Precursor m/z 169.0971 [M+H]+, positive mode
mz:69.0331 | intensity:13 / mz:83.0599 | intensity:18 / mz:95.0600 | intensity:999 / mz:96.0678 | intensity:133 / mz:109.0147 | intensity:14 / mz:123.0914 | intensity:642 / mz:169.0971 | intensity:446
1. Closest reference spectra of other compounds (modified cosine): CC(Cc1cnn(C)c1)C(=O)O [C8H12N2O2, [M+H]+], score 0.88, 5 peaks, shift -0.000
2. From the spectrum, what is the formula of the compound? C8H12N2O2
3. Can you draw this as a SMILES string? CC(Cc1ccnn1C)C(=O)O
4. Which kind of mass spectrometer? Orbitrap ID-X
5. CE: NCE 30
